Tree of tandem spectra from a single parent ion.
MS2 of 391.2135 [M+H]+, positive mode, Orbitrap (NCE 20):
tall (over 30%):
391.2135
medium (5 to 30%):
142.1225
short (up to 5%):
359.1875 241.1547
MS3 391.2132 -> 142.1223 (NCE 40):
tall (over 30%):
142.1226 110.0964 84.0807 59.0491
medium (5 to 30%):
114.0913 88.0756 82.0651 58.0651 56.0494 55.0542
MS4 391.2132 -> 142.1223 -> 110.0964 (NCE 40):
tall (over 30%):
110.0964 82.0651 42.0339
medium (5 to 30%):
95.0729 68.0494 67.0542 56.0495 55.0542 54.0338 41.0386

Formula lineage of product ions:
C20H28FN4O3+ -(C12H12FN3O2)-> C8H16NO+ -(CH4O)-> C7H12N+
formula: C20H27FN4O3
smiles: COCCN1CCCC1CNC(=O)CCc1nc(-c2ccc(C)c(F)c2)no1
